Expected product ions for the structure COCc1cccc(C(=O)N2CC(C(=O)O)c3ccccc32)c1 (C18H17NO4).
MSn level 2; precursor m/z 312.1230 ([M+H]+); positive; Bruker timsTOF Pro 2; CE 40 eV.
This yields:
SHORT (0-5%): 234.090 | MEDIUM (5-30%): 77.039 [C6H5+],91.055 [C7H7+],119.050 [C8H7O+] | TALL (30-100%): 89.039 [C7H5+],121.066 [C8H9O+],149.061 [C9H9O2+]
